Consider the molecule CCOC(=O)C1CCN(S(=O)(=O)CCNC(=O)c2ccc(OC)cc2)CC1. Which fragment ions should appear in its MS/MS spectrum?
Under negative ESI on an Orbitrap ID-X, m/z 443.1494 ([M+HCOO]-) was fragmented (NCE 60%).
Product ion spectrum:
# intense
44.9976 [CHO2-],156.1021 [C8H14NO2-]
# moderate
63.9618 [O2S-],64.9697 [HO2S-],188.0377 [C7H10NO3S-]
# faint
108.9958,128.0710 [C6H10NO2-]
